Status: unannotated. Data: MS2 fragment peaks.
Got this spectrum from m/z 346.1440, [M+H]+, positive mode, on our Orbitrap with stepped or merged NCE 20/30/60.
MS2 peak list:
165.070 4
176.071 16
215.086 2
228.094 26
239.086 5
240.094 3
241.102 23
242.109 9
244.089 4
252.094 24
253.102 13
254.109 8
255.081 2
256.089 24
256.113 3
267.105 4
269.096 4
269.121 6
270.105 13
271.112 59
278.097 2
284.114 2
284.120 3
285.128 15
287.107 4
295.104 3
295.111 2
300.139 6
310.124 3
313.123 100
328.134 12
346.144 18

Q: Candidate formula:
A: C22H19NO3
Q: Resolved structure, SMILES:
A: COc1ccc(C=CC(=O)NO)c(-c2ccc(-c3ccccc3)cc2)c1
Q: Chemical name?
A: HDAC8-IN-1
